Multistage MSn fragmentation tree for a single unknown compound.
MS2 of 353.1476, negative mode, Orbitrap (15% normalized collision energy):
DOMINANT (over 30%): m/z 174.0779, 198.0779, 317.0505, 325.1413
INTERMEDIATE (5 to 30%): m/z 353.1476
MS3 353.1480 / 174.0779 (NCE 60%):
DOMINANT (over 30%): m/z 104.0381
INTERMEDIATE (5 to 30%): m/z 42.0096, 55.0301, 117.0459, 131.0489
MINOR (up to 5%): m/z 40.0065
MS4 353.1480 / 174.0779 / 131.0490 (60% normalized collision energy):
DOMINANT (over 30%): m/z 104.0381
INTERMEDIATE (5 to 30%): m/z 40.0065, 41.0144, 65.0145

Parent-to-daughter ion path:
C16H17N8O2-, minus C8H9N3O2 gives C8H8N5-, minus CH3N2 gives C7H5N3-
Adduct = [M-H]-
Formula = C16H18N8O2
Smiles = n1nnc(-c2cccc(NC(=O)c3cn(CC4(C)COC4)nn3)c2)n1C
